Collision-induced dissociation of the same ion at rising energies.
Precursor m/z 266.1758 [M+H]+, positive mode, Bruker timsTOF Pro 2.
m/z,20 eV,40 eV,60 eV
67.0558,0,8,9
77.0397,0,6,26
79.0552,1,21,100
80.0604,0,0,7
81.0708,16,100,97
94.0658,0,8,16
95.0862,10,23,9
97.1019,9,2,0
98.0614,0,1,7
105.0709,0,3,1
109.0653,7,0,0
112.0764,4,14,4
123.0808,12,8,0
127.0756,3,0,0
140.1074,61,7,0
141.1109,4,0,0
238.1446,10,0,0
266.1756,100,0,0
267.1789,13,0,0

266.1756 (C15H24NO3+) dominates at low energy and 79.0552 (C6H7+) at high energy.
Neutral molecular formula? C15H23NO3
Q: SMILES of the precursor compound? C=CCC1(C(=O)NC2CCC(C(=O)O)CC2)CCC1
Known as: 4-[1-(prop-2-en-1-yl)cyclobutaneamido]cyclohexane-1-carboxylic acid
